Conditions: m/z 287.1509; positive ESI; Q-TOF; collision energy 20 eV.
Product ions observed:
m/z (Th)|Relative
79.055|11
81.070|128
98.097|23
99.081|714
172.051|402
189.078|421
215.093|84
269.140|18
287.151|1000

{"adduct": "[M+H]+", "neutral_mass": "286.1430", "precursor_ion": "C15H19N4O2+", "fragments": "189.078 C9H9N4O+, 172.051 C9H6N3O+, 99.081 C6H11O+", "formula": "C15H18N4O2", "rdbe": "9", "groups": "amide, benzene ring", "smiles": "CC(NC(=O)c1cnn(-c2ccccc2)n1)C1CCCO1", "name": "N-[1-(oxolan-2-yl)ethyl]-2-phenyl-2H-1,2,3-triazole-4-carboxamide"}
